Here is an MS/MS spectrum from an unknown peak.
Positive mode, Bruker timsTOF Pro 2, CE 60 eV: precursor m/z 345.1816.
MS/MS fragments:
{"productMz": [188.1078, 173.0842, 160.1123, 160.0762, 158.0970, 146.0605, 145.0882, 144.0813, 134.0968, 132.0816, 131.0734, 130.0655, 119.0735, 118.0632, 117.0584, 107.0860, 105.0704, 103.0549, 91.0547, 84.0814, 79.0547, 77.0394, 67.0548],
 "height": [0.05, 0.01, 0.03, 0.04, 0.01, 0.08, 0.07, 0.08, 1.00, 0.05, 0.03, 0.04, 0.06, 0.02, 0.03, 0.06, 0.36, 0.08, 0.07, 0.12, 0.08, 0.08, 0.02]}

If [M+H]+ is correct, the neutral compound is 345.1816 - 1.0073 = 344.1743 Da.
formula_candidates=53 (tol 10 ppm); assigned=C19H24N2O4; error=+2.1 ppm; rdbe=9
Explained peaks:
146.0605 C9H8NO+, loss of C10H17NO3
144.0813 C10H10N+, loss of C9H15NO4
134.0968 C9H12N+, loss of C10H13NO4
105.0704 C8H9+, loss of C11H16N2O4
103.0549 C8H7+, loss of C11H18N2O4
91.0547 C7H7+, loss of C12H18N2O4
84.0814 C5H10N+, loss of C14H15NO4
79.0547 C6H7+, loss of C13H18N2O4
77.0394 C6H5+, loss of C13H20N2O4; phenyl
Parts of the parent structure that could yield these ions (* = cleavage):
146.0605 *C(=O)N(*)c1cccc(C)c1C
134.0968 *CN(*)c1cccc(C)c1C
105.0704 *c1cccc(C)c1C
103.0549 *c1cccc(C)c1C
Conclusion: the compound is Cc1cccc(N2CC(C(=O)NC3(C(=O)O)CCCC3)CC2=O)c1C, formula C19H24N2O4.
